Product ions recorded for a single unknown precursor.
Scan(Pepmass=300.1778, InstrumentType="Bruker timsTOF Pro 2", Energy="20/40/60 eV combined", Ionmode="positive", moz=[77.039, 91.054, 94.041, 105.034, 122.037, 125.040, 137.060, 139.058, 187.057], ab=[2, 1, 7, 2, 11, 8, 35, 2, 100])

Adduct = [M+H]+
Formula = C16H23F2NO2
Smiles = COc1ccc(CNCC2CCCCC2)cc1OC(F)F
